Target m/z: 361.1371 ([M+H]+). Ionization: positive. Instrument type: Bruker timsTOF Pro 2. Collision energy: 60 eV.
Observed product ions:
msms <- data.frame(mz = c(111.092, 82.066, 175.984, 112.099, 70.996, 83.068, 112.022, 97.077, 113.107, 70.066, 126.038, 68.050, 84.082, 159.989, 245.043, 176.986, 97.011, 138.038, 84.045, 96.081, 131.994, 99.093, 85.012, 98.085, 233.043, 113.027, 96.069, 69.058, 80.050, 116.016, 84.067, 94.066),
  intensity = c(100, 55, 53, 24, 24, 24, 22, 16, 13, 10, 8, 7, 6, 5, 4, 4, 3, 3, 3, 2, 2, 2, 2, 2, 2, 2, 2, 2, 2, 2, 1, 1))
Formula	C14H24N4O3S2
Groups	amide; tertiary amine; sulfonamide; thiazole
Name	2-{4-[(2,4-dimethyl-1,3-thiazol-5-yl)sulfonyl]-1,4-diazepan-1-yl}-N-ethylacetamide
Smiles	CCNC(=O)CN1CCCN(S(=O)(=O)c2sc(C)nc2C)CC1
